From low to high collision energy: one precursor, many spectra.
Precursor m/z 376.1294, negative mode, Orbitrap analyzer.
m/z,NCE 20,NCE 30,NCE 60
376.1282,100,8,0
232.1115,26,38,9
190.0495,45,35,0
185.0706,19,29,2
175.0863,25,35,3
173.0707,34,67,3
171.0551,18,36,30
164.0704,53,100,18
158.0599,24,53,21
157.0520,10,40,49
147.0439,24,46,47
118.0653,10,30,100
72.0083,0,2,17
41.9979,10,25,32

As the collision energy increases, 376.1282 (C21H18N3O4-) gives way to 118.0653 (C8H8N-) as the dominant ion.
ADDUCT	[M-H]-
FRAGMENTS	190.0495 C10H8NO3-; 185.0706 C11H9N2O-; 173.0707 C10H9N2O-; 171.0551 C10H7N2O-; 164.0704 C9H10NO2-; 158.0599 C10H8NO-; 118.0653 C8H8N-; 72.0083 C2H2NO2-
FORMULA	C21H19N3O4
SMILES	c1(-c2ccccc2)ccc(=O)n(CC(=O)NC(Cc2ccccc2)C(=O)O)n1
